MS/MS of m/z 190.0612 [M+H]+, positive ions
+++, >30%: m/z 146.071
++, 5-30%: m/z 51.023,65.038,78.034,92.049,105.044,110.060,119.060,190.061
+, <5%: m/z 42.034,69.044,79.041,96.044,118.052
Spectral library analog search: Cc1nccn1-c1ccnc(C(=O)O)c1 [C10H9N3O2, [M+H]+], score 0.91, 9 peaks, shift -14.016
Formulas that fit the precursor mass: C9H7N3O2 (+0.5 ppm), C6H11ClF3N (+3.8 ppm), C4H10F3N3S (-4.4 ppm)
Formula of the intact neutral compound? C9H7N3O2
Fragment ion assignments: 146.071 C8H8N3+, 96.044 C5H6NO+, 78.034 C5H4N+, 69.044 C3H5N2+
Compute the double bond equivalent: 8
Name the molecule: 5-(1H-Imidazol-1-yl)picolinic acid
Translate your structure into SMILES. O=C(O)c1ccc(-n2ccnc2)cn1
MS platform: Orbitrap ID-X
Energy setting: merged NCE 20/30/60
